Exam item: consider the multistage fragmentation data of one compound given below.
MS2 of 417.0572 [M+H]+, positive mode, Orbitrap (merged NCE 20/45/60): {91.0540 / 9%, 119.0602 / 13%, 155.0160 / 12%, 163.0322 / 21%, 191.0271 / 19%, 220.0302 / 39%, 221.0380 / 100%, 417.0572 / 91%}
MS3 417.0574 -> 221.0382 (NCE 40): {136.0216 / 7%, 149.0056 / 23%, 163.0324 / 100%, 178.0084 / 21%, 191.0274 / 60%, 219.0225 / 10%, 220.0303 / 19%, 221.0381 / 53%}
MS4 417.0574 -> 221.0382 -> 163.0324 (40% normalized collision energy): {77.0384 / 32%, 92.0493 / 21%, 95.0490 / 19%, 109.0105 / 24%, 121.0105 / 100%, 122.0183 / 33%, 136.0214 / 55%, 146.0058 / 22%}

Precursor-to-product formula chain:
C19H17N2O5S2+ -(C9H8O3S)-> C10H9N2O2S+ -(C2H2O2)-> C8H7N2S+
1. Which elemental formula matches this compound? C19H16N2O5S2
2. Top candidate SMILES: Cc1ccc(S(=O)(=O)CC(=O)Nc2nc(-c3ccc4c(c3)OCO4)cs2)cc1
